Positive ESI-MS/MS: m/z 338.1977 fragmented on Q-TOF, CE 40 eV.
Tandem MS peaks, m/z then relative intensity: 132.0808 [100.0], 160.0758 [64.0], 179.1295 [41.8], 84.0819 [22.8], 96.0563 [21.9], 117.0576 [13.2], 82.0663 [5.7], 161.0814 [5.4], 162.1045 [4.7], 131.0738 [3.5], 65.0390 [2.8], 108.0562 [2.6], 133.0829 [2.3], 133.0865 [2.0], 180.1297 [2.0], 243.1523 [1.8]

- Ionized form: [M+H]+
- Monoisotopic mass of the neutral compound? 337.1903
- What's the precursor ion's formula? C19H24N5O+
- List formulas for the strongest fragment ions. 179.1295 C9H15N4+, 162.1045 C9H12N3+, 160.0758 C10H10NO+, 132.0808 C9H10N+, 117.0576 C8H7N+, 96.0563 C4H6N3+, 84.0819 C5H10N+, 82.0663 C5H8N+
- Which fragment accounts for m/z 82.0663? C5H8N+
- Proposed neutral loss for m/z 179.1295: C10H9NO
- Do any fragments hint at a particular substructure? 84.0819 = tetrahydropyridinium (piperidine type)
- Neutral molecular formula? C19H23N5O
- Total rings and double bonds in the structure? 11
- Anyone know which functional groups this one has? amide; aniline nitrogen; pyridine; piperidine
- In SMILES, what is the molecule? O=C(C1CCCc2cccnc21)N1CCC(Nc2cccnn2)CC1
